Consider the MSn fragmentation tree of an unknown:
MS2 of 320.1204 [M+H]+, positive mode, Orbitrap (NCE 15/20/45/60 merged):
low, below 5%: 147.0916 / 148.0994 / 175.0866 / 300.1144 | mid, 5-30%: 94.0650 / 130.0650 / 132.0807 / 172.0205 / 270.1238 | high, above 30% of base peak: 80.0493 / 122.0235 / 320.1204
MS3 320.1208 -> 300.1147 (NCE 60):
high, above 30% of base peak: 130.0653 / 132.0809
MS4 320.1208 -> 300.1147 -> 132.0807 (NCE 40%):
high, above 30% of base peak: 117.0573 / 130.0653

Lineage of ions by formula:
C16H16F2N3O2+ -(FH)-> C16H15FN3O2+ -(C7H5FN2O2)-> C9H10N+
Based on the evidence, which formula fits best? C16H15F2N3O2
Candidate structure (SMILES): O=C(c1ccc(OC(F)F)nc1)N1CCCC1c1ccncc1
